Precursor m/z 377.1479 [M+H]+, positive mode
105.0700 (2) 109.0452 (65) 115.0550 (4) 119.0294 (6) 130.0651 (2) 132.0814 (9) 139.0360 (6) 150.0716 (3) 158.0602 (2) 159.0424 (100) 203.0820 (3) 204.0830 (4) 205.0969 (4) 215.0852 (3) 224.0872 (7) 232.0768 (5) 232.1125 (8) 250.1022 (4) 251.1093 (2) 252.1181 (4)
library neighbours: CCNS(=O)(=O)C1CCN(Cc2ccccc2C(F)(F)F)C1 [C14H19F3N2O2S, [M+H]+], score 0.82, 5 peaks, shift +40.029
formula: C20H19F3N2O2
fragments: 205.0969 C11H13N2O2+; 159.0424 C8H6F3+; 150.0716 C9H9FN+; 119.0294 C8H4F+; 109.0452 C7H6F+
smiles: CN(Cc1ccccc1C(F)(F)F)C(=O)C(=O)Nc1ccc2c(c1)CCC2
name: N-(2,3-dihydro-1H-inden-5-yl)-N'-methyl-N'-{[2-(trifluoromethyl)phenyl]methyl}ethanediamide
instrument: Bruker timsTOF Pro 2
collision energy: 60 eV
ccs: 183.4
